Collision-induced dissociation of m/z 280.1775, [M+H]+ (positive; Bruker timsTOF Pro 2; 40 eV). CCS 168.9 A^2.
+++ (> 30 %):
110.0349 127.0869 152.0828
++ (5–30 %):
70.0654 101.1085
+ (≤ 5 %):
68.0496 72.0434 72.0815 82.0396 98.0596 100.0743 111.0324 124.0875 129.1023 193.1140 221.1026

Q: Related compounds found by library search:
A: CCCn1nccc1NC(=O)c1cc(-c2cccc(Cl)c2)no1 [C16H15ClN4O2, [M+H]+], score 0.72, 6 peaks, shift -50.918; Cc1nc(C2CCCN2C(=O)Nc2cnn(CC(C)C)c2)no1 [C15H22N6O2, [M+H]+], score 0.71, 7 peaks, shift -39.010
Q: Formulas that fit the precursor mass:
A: C13H21N5O2 (+2.5 ppm), C11H26N3O3P (-3.4 ppm), C10H25N5O2S (-9.6 ppm); 8 CHNOPSFCl formulas within 10 ppm
Q: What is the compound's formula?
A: C13H21N5O2
Q: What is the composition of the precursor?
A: C13H22N5O2+
Q: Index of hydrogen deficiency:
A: 6
Q: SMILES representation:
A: C(C)Cn1cc(NC(=O)N2CCCN(C)C(=O)C2)cn1
